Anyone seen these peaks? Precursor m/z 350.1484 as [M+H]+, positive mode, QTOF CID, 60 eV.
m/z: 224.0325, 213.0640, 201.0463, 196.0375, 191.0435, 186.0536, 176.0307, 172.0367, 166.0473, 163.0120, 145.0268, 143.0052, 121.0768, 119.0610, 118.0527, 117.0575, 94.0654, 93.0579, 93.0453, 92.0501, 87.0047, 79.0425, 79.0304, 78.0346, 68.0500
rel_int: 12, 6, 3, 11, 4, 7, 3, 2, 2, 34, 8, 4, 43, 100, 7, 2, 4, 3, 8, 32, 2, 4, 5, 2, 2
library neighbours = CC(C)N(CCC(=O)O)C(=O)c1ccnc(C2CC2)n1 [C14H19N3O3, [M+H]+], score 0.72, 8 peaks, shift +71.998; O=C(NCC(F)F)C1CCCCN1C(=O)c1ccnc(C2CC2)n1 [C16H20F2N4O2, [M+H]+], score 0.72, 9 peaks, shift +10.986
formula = C18H18F3N3O
fragments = 196.0375 C10H5F3N+, 186.0536 C9H7F3N+, 145.0268 C7H4F3+
name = 2-cyclopropyl-N-(propan-2-yl)-N-[3-(trifluoromethyl)phenyl]pyrimidine-4-carboxamide
smiles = CC(C)N(C(=O)c1ccnc(C2CC2)n1)c1cccc(C(F)(F)F)c1
